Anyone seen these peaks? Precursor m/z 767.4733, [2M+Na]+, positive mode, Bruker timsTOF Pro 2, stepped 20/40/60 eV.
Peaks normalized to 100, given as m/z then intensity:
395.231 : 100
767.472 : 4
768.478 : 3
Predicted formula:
C22H32N2O3
Parent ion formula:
C44H64N4NaO6+
Main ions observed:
395.231 C22H32N2NaO3+
